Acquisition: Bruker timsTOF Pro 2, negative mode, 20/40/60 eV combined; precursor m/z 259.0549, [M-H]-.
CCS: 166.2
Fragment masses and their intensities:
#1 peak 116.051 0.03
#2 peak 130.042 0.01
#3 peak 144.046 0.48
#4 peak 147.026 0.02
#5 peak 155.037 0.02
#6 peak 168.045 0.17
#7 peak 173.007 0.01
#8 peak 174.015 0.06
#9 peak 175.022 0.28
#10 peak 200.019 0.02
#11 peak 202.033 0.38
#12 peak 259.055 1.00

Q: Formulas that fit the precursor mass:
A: C13H12N2O2S (+0.9 ppm), C14H13O3P (+7.5 ppm), C5H11ClF2N6O2 (+8.3 ppm); 36 CHNOPSFCl formulas within 10 ppm
Q: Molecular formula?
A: C13H12N2O2S
Q: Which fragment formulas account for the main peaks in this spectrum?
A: 202.033 C11H8NOS-
Q: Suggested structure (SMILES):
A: CNC(=O)c1cnc(C=Cc2cccc(O)c2)s1
Q: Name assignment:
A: 2-[2-(3-hydroxyphenyl)ethenyl]-N-methyl-1,3-thiazole-5-carboxamide
